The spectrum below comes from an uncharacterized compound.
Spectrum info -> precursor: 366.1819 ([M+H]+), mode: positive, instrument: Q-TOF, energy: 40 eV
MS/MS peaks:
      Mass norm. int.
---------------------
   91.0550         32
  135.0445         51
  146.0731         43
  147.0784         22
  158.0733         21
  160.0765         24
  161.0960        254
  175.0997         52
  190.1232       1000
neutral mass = 365.1739
precursor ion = C21H24N3O3+
fragments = 190.1232 C12H16NO+, 175.0997 C11H13NO+, 161.0960 C11H13O+
diagnostic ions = 91.0550 = benzyl/tropylium
formula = C21H23N3O3
rdbe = 12
groups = methoxy, tertiary amine, benzene ring
name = 6-methoxy-3-{[5-(4-methoxyphenyl)-1,2,4-oxadiazol-3-yl]methyl}-2,3,4,5-tetrahydro-1H-3-benzazepine
smiles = COc1ccc(-c2nc(CN3CCc4cccc(OC)c4CC3)no2)cc1
